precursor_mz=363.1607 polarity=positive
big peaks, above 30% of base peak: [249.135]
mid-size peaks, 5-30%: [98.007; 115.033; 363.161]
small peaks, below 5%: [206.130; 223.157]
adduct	[M+H]+
neutral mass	362.1525
formula	C16H22N6O2S
rdbe	9
smiles	CCn1ccnc(N2CCC(NC(=O)NCc3cscn3)CC2)c1=O
name	1-[1-(4-ethyl-3-oxo-3,4-dihydropyrazin-2-yl)piperidin-4-yl]-3-[(1,3-thiazol-4-yl)methyl]urea
instrument	Bruker timsTOF Pro 2
collision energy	20 eV
ccs	185.1
